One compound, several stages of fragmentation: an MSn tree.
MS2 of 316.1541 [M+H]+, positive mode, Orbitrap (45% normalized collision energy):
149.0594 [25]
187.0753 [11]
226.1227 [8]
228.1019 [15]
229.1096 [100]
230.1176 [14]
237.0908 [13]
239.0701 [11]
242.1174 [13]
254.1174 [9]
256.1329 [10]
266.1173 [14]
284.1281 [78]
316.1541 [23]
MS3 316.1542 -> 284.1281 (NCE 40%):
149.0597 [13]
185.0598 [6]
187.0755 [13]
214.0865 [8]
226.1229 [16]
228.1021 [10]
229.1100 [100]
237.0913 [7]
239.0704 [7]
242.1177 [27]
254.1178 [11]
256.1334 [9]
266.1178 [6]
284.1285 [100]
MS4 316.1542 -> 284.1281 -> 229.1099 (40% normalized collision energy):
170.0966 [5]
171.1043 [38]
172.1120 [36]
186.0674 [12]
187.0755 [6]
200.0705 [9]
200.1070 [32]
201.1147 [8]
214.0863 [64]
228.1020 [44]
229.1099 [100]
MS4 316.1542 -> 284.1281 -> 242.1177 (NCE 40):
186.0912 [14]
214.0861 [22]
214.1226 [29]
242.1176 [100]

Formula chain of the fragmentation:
C18H22NO4+ -(CH4O)-> C17H18NO3+ -(C3H3O)-> C14H15NO2+
C18H22NO4+ -(CH4O)-> C17H18NO3+ -(C2H2O)-> C15H16NO2+
{"formula": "C18H21NO4", "smiles": "COC1=CC23CCCN2CCc2cc4c(cc2C3C1O)OCO4", "name": "Cephalotaxine"}
